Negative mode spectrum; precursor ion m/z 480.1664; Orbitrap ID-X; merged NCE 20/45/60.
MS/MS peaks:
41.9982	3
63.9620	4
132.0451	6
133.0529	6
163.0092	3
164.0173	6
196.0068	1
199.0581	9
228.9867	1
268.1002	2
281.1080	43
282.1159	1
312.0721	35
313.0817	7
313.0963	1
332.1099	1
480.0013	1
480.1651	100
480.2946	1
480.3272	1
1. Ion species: [M-H]-
2. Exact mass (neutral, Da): 481.1745
3. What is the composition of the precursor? C27H30NO3S2-
4. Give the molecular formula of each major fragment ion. 313.0817 C14H19NO3S2-, 312.0721 C14H18NO3S2-, 281.1080 C14H19NO3S-, 199.0581 C13H11S-, 132.0451 C8H6NO-
5. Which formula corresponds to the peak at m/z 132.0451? C8H6NO-
6. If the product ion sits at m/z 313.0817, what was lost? C13H11
7. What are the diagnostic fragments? 41.9982 = cyanate
8. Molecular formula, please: C27H31NO3S2
9. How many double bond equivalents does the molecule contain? 13
10. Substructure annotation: amide; sulfonamide; thioether; benzene ring
11. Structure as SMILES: CCCCCCS(=O)(=O)NC(=O)c1ccc(CSCc2ccc(-c3ccccc3)cc2)cc1
